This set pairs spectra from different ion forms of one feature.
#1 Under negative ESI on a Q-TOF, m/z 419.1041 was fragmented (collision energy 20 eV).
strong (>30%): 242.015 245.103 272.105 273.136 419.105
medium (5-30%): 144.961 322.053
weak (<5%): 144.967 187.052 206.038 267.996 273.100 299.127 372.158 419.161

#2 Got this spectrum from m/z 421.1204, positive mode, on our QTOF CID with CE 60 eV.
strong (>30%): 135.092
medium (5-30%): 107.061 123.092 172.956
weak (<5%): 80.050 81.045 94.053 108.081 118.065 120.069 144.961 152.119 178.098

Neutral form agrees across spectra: 420.1114 from 419.1041 as [M-H]-; 420.1131 from 421.1204 as [M+H]+.
{"formula": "C20H22Cl2N4O2", "fragments": "from the [M+H]+ precursor, 172.956 C7H3Cl2O+; 135.092 C8H11N2+; 123.092 C7H11N2+; 120.069 C7H8N2+; 107.061 C6H7N2+", "smiles": "O=C(NCc1cnc2n1CCCC2)C1CCCN1C(=O)c1cc(Cl)cc(Cl)c1"}
